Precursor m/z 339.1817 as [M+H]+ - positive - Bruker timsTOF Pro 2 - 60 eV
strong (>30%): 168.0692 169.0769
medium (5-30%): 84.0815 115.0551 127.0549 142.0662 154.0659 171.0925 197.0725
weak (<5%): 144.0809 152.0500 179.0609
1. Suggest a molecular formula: C19H22N4O2
2. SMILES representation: CNC(=O)C1CCCCN1C(=O)c1ccnc(-c2ccccc2)c1N
